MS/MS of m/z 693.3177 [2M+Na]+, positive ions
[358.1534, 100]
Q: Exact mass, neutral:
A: 335.1634
Q: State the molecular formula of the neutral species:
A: C20H21N3O2
Q: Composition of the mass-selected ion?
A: C40H42N6NaO4+
Q: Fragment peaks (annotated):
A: 358.1534 C20H21N3NaO2+
Q: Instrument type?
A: Bruker timsTOF Pro 2
Q: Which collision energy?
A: 20 eV
Q: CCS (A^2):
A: 255.8
